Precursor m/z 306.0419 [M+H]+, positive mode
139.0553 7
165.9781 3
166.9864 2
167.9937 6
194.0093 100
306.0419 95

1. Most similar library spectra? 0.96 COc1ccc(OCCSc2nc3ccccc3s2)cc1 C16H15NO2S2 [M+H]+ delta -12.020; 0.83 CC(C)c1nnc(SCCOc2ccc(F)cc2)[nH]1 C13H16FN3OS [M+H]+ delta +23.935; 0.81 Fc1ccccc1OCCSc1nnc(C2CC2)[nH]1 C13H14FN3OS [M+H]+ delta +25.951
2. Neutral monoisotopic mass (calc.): 305.0344
3. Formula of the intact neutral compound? C15H12FNOS2
4. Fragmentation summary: 194.0093 C9H8NS2+, 167.9937 C7H6NS2+, 139.0553 C8H8FO+
5. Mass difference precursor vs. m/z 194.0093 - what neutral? C6H5FO
6. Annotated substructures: thioether, benzene ring, thiazole, aryl fluoride
7. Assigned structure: Fc1ccccc1OCCSc1nc2ccccc2s1
8. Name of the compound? Bernzothiazole, 2-[2-(2-fluorophenoxy)ethylthio]-
9. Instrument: Orbitrap ID-X
10. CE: NCE 20
